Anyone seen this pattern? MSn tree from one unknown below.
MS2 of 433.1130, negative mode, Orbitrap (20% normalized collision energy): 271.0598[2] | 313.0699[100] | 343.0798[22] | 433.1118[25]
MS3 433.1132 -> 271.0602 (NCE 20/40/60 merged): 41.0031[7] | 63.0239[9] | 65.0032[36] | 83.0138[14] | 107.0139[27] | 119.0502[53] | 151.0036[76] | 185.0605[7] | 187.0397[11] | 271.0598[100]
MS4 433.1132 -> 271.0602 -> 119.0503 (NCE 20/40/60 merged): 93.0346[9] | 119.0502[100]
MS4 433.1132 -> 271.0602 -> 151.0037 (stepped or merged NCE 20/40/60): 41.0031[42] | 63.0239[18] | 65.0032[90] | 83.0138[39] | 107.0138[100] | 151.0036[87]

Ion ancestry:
C21H21O10- -(C6H10O5)-> C15H11O5- -(C7H4O4)-> C8H7O-
C21H21O10- -(C6H10O5)-> C15H11O5- -(C8H8O)-> C7H3O4-
{"adduct": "[M-H]-", "formula": "C21H22O10", "smiles": "O=C1CC(c2ccc(O)cc2)Oc2cc(O)c(C3OC(CO)C(O)C(O)C3O)c(O)c21", "name": "Naringenin-6-C-glucoside"}
